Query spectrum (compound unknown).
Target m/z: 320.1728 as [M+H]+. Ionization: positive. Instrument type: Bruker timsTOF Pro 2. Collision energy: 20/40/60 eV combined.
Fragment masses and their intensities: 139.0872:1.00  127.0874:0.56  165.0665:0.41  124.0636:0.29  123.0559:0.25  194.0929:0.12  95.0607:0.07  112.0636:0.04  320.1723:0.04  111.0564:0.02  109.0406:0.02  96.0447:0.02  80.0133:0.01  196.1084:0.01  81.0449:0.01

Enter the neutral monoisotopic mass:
319.1644
Formula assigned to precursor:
C15H22N5O3+
Q: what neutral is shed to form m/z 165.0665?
C7H13N3O
Which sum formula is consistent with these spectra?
C15H21N5O3
Which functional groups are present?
amide, methoxy, pyrazole
Structure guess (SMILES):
c1(CNC(=O)c2nn3c(c2C)OCCC3)c(C)nn(C)c1OC
